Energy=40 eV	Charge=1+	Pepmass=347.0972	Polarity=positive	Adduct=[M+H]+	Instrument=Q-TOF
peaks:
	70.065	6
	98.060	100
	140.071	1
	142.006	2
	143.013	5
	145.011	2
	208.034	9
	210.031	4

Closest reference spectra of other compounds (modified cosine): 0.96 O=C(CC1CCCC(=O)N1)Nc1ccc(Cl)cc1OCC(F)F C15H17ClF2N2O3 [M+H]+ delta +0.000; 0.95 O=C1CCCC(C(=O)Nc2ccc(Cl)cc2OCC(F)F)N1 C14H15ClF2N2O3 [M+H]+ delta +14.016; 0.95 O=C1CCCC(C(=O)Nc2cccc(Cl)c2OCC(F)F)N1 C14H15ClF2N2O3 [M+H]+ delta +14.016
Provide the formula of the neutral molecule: C15H17ClF2N2O3
MS2 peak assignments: 208.034 C8H9ClF2NO+; 98.060 C5H8NO+; 70.065 C4H8N+
Annotated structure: O=C(CC1CCCC(=O)N1)Nc1cccc(Cl)c1OCC(F)F
